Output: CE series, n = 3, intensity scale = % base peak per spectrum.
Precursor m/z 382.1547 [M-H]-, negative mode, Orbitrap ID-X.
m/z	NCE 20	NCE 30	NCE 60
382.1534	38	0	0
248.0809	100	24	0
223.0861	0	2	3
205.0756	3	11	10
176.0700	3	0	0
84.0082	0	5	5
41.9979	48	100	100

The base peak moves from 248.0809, C15H10N3O-, at the lowest energy to 41.9979, CNO-, at the highest.
Annotate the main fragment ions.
248.0809 C15H10N3O-, 205.0756 C14H9N2-, 41.9979 CNO-
Candidate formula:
C24H21N3O2
Enter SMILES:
O=C(NC(CO)Cc1ccccc1)c1cc(-c2ccccn2)nc2ccccc12
